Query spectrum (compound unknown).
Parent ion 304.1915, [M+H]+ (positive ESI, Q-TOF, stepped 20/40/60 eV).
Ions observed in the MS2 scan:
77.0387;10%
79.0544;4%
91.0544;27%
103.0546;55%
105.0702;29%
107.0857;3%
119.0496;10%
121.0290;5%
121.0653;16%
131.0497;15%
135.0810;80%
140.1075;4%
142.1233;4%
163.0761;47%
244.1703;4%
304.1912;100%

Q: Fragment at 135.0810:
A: C9H11O+
Q: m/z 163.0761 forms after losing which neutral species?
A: C8H15NO
Q: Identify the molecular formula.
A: C18H25NO3
Q: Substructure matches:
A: ester; methoxy; tertiary amine; benzene ring; piperidine
Q: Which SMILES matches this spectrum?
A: COC(=O)C(c1ccccc1C)N1CCC2OCCCC2C1
